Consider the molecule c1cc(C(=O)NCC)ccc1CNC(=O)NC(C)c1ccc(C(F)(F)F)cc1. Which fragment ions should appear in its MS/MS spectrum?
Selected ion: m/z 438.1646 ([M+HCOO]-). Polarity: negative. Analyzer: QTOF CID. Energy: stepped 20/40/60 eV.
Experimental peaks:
145.027:28 231.075:221 372.154:55 392.159:999
Ion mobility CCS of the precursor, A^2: 206.4
